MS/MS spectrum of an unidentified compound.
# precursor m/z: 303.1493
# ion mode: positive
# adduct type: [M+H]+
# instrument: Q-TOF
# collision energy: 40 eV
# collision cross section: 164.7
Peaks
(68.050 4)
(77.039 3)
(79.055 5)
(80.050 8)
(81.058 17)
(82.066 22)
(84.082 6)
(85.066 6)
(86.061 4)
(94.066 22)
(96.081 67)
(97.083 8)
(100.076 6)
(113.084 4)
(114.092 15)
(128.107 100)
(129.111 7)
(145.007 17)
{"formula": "C12H22N4O3S", "rdbe": "4", "smiles": "COC1CC(CN(C)S(=O)(=O)c2cnn(C)c2)N(C)C1", "name": "N-{[(2S,4S)-4-methoxy-1-methylpyrrolidin-2-yl]methyl}-N,1-dimethyl-1H-pyrazole-4-sulfonamide"}
